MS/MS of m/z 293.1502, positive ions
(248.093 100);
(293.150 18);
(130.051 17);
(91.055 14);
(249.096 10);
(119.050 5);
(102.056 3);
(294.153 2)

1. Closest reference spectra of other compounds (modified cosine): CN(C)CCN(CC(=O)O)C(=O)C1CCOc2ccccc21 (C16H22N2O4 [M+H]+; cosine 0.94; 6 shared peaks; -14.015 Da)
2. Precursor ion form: [M+H]+
3. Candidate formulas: C8H20N8O2S (-0.2 ppm), C15H20N2O4 (+2.1 ppm), C13H25FN2S2 (-4.8 ppm), C6H19F3N8S (+8.1 ppm); 23 CHNOPSFCl formulas within 10 ppm
4. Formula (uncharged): C15H20N2O4
5. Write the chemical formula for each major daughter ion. 248.093 C13H14NO4+, 130.051 C5H8NO3+, 91.055 C7H7+
6. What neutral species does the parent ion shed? C2H7N (dimethylamine or ethylamine) to 248.093
7. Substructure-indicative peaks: 91.055 = benzyl/tropylium
8. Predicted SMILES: CN(C)CCN(CC(=O)O)C(=O)C1Cc2ccccc2O1
9. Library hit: 2-[1-(2,3-dihydro-1-benzofuran-2-yl)-N-[2-(dimethylamino)ethyl]formamido]acetic acid
10. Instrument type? Bruker timsTOF Pro 2
11. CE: stepped 20/40/60 eV
12. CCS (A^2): 162.7
